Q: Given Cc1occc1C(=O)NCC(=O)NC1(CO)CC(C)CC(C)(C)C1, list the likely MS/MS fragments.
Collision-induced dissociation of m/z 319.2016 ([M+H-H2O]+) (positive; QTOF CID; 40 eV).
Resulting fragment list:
109.029, 100.0
95.086, 17.0
165.066, 9.1
81.070, 8.5
138.056, 8.0
137.133, 6.4
67.054, 2.0
109.101, 2.0
Collision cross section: 175.4
